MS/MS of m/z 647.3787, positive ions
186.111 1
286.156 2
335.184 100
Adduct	[2M+Na]+
Formula	C18H24N4O
Precursor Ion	C36H48N8NaO2+
Fragments	335.184 C18H24N4NaO+
Instrument	Bruker timsTOF Pro 2
Collision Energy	stepped 20/40/60 eV
Ccs	249.9
